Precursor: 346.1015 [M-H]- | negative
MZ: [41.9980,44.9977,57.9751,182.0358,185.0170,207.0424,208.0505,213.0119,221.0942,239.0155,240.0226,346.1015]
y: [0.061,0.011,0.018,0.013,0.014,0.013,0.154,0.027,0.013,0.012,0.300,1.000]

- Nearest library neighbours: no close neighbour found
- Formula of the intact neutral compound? C20H17N3OS
- What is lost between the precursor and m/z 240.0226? C8H10
- Assigned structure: c1cc(C(=O)Nc2cccc(-c3cn4ccsc4n3)c2)cc(C)c1C
- Which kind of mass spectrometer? Orbitrap ID-X
- Collision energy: stepped or merged NCE 20/45/60
